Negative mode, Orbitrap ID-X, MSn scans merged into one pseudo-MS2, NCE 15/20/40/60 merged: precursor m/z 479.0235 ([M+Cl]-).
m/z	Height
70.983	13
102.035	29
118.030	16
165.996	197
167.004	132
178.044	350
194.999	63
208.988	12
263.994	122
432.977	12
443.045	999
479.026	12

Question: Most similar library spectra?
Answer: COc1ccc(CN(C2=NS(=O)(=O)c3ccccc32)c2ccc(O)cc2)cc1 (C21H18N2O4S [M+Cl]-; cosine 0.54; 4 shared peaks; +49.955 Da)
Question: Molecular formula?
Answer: C17H15F3N4O3S2
Question: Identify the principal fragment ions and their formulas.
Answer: 443.045 C17H14F3N4O3S2-; 165.996 C7H4NO2S-
Question: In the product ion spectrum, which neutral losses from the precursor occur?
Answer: ClH (hydrogen chloride) to 443.045
Question: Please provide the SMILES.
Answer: s1c(C(=O)NCc2ccc(S(=O)(=O)C(F)(F)F)cc2)c(N)c2c(C)c(C)nnc12
